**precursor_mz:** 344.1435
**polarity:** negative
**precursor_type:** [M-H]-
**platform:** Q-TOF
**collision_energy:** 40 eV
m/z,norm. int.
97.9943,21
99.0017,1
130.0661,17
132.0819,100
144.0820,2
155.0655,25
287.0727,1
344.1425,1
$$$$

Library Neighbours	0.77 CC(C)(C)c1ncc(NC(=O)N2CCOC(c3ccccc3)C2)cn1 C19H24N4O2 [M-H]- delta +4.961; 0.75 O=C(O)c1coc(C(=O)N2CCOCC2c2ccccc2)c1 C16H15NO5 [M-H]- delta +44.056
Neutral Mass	345.1511
Formula	C18H23N3O2S
Groups	urea; benzene ring; morpholine; thiazole
Smiles	CC(C)(C)c1cnc(NC(=O)N2CCOCC2c2ccccc2)s1
Name	N-(5-tert-butyl-1,3-thiazol-2-yl)-3-phenylmorpholine-4-carboxamide
